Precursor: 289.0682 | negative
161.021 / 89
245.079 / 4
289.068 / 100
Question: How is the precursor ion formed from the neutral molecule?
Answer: [M-H]-
Question: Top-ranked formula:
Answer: C13H13F3O4
Question: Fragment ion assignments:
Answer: 245.079 C12H12F3O2-
Question: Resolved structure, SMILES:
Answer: OC(=O)c1ccc(OC2CCOCC2)c(C(F)(F)F)c1
Question: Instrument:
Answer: Orbitrap ID-X
Question: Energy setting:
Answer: NCE 20
